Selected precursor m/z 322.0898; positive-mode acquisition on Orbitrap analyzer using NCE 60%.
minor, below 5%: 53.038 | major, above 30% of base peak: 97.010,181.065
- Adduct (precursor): [M+H]+
- Possible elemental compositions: C19H15NO2S (+0.5 ppm), C10H19Cl2F2N3O2 (+0.9 ppm), C8H20FN3O5S2 (-1.0 ppm), C7H18F2N5O3PS (-3.4 ppm), C10H21ClFNO5S (+3.8 ppm); 33 CHNOPSFCl formulas within 5 ppm
- Based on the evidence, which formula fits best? C19H15NO2S
- Write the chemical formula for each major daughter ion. 181.065 C13H9O+, 97.010 C5H5S+
- What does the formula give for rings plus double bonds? 13
- SMILES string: O=C(NCc1ccsc1)C1c2ccccc2Oc2ccccc21
